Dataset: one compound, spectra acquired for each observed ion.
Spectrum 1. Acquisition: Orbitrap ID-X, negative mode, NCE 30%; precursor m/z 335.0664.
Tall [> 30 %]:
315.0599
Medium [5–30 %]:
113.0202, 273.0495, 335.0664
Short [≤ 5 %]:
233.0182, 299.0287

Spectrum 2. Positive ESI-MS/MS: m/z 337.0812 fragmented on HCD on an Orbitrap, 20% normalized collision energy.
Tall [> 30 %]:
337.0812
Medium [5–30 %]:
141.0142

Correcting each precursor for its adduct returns 336.0737 from 335.0664 as [M-H]-; 336.0739 from 337.0812 as [M+H]+.
Q: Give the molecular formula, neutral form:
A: C16H14F2N2O2S
Q: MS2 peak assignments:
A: from the [M-H]- precursor, 315.0599 C16H12FN2O2S-; 299.0287 C15H8FN2O2S-; 273.0495 C14H10FN2OS-; 113.0202 C6H3F2-
Q: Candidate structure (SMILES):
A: CC1(C)CC(=O)c2sc(NC(=O)c3c(F)cccc3F)nc2C1
